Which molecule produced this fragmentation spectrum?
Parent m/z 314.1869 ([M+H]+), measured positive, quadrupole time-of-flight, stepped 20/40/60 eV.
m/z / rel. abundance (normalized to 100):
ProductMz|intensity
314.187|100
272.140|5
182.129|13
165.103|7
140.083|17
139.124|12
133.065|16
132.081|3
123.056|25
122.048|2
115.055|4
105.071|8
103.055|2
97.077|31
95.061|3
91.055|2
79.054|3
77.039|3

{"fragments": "140.083 C6H10N3O+; 123.056 C6H7N2O+; 97.077 C5H9N2+", "formula": "C18H23N3O2", "smiles": "CCCn1nc(C)c(C(=O)NC2c3ccccc3CC2O)c1C", "name": "N-[(1R,2S)-2-hydroxy-2,3-dihydro-1H-inden-1-yl]-3,5-dimethyl-1-propyl-1H-pyrazole-4-carboxamide"}
